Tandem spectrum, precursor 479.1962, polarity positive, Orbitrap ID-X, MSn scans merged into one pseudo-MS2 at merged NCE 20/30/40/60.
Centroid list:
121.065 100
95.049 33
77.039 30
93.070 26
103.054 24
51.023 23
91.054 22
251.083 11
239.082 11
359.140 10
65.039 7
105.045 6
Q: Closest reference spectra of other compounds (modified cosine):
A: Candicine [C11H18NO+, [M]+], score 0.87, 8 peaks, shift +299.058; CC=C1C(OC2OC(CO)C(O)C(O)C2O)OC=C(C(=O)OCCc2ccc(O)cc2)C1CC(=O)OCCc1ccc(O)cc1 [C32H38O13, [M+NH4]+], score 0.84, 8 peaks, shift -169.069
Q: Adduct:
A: [M+H]+
Q: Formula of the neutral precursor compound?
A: C30H26N2O4
Q: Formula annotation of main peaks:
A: 121.065 C8H9O+, 95.049 C6H7O+, 77.039 C6H5+
Q: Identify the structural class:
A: Anthraquinones
Q: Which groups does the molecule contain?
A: ketone; phenol; aniline nitrogen; benzene ring
Q: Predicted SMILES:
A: O=C1c2ccccc2C(=O)c2c(NCCc3ccc(O)cc3)ccc(NCCc3ccc(O)cc3)c21
